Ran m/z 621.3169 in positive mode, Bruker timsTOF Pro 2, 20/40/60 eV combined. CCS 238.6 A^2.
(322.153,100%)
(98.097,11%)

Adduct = [2M+Na]+
Formula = C17H21N3O2
Precursor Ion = C34H42N6NaO4+
Fragments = 322.153 C17H21N3NaO2+; 98.097 C6H12N+
Smiles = Cc1cccc(CC(=O)N2CCCCCC2c2ncon2)c1
